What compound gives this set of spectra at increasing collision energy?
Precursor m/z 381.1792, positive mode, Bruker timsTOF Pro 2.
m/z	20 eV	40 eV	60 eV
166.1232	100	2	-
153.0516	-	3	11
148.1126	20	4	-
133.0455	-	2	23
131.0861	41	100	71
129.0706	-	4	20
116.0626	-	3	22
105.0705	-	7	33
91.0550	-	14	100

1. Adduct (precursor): [M+H]+
2. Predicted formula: C20H23F3N2O2
3. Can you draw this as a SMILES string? C(CC(O)CNC(=O)NC(C)c1ccc(C(F)(F)F)cc1)c1ccccc1
